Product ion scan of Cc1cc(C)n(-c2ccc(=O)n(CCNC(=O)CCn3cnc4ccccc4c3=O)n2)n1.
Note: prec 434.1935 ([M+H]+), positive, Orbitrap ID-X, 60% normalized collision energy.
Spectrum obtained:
mz,intensity
55.018,26
97.076,4
98.060,45
147.055,100
183.055,3
191.093,10
201.066,3
217.109,40
